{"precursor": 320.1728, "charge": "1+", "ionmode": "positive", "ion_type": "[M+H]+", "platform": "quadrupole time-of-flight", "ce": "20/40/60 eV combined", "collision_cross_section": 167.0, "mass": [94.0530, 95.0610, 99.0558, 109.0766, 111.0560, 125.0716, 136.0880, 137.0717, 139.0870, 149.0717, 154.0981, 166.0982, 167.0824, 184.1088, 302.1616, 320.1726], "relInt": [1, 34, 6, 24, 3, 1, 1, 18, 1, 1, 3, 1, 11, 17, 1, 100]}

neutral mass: 319.1644
precursor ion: C15H22N5O3+
fragments: 184.1088 C8H14N3O2+; 167.0824 C8H11N2O2+; 137.0717 C7H9N2O+; 109.0766 C6H9N2+; 99.0558 C4H7N2O+; 95.0610 C5H7N2+
formula: C15H21N5O3
rdbe: 8
groups: amide; pyrazole
smiles: C1OCC(NC(=O)CCc2ccnn2C)C1Oc1cnn(C)c1
name: N-[(3S,4S)-4-[(1-methyl-1H-pyrazol-4-yl)oxy]oxolan-3-yl]-3-(1-methyl-1H-pyrazol-5-yl)propanamide
